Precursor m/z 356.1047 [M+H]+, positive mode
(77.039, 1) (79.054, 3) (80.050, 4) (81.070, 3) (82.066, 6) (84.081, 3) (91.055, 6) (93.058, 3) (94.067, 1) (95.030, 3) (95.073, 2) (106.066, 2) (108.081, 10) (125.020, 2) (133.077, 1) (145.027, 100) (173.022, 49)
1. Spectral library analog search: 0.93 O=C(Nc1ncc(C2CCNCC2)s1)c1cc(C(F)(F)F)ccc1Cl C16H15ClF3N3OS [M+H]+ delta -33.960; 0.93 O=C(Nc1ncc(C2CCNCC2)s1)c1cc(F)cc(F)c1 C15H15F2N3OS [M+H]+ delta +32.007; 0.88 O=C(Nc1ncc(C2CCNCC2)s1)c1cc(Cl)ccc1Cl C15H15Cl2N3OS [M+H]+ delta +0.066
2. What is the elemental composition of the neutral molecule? C16H16F3N3OS
3. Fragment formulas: 145.027 C7H4F3+; 84.081 C5H10N+; 82.066 C5H8N+
4. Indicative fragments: 84.081 = tetrahydropyridinium (piperidine type)
5. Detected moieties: amide; secondary amine; benzene ring; piperidine; thiazole; trifluoromethyl
6. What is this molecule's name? N-[5-(piperidin-4-yl)-1,3-thiazol-2-yl]-4-(trifluoromethyl)benzamide
7. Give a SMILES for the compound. O=C(Nc1ncc(C2CCNCC2)s1)c1ccc(C(F)(F)F)cc1
8. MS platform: Bruker timsTOF Pro 2
9. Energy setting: 60 eV
10. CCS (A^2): 197.1
